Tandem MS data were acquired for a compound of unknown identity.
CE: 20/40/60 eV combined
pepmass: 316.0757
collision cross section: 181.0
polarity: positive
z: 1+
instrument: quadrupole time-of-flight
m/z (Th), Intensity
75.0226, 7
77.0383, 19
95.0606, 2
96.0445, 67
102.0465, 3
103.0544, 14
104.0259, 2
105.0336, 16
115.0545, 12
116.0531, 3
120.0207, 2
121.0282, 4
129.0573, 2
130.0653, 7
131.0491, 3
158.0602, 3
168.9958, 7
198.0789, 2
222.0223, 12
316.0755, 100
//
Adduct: [M+H]+
Formula: C15H13N3O3S
Smiles: C#CCNS(=O)(=O)c1cccc(C(=O)Nc2ccncc2)c1
